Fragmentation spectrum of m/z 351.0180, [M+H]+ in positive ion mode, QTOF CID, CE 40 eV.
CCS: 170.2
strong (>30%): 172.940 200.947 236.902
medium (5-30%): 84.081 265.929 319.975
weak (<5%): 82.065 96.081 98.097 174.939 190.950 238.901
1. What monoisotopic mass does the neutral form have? 350.0100
2. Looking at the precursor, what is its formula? C12H17BrFN2O2S+
3. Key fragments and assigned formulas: 319.975 C11H12BrFNO2S+, 236.902 C6H3BrFO2S+, 172.940 C6H3BrF+
4. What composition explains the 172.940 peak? C6H3BrF+
5. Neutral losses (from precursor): CH5N (methylamine) to 319.975
6. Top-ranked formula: C12H16BrFN2O2S
7. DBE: 5
8. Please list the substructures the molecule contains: secondary amine; sulfonamide; benzene ring; pyrrolidine; aryl fluoride; aryl bromide
9. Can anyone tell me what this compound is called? {[1-(3-bromo-4-fluorobenzenesulfonyl)pyrrolidin-2-yl]methyl}(methyl)amine
10. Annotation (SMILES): CNCC1CCCN1S(=O)(=O)c1ccc(F)c(Br)c1
